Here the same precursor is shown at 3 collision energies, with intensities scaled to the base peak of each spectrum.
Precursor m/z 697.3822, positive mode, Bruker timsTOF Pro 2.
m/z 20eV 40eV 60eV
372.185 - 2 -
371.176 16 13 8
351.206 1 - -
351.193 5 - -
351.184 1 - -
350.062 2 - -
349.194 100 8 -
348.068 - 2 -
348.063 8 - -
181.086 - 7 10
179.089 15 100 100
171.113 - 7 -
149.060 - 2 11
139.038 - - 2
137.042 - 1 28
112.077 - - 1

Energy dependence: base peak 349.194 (C19H29N2O2S+) at low CE -> 179.089 (C11H15S+) at high CE.
1. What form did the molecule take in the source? [2M+H]+
2. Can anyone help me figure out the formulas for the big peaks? 349.194 C19H29N2O2S+; 179.089 C11H15S+; 137.042 C8H9S+
3. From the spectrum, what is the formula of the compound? C19H28N2O2S
4. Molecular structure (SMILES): C1CN(C(C)=O)CCC1C(=O)NC(C)c1ccc(SC(C)C)cc1
